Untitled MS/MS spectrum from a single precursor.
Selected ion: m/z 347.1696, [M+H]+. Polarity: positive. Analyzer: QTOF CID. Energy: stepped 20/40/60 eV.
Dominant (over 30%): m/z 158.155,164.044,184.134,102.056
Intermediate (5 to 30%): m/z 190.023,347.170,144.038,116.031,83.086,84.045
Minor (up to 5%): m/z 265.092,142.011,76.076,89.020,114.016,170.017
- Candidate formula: C15H21F3N4O2
- Identify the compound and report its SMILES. CC(O)CN(C(=O)Nc1ccc(C(F)(F)F)nn1)C1CCCCC1
